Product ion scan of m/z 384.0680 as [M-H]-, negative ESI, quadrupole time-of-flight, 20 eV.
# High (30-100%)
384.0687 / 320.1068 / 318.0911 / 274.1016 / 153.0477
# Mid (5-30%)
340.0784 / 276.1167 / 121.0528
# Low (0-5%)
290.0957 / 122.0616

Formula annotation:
C17H20ClNO5S
Inferred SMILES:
CC(C)(C(=O)N1CC2(C1)C(C(=O)O)CCS2(=O)=O)c1cccc(Cl)c1
